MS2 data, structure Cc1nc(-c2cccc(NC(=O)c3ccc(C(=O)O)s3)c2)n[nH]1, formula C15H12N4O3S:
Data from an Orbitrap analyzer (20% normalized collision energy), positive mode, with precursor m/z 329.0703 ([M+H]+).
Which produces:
tall [over 30%]: [311.0598 / 329.0703]
medium [5 to 30%]: [110.9894 / 285.0805]
short [up to 5%]: [201.0767]
